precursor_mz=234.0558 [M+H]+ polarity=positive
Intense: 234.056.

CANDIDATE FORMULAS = C9H13Cl2N3 (-0.6 ppm), C8H7N7S (+0.7 ppm), C12H8FNO3 (-1.3 ppm), C6H9FN5O2P (+3.2 ppm); 9 CHNOPSFCl formulas within 5 ppm
FORMULA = C12H8FNO3
INSTRUMENT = Orbitrap ID-X
COLLISION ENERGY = NCE 20
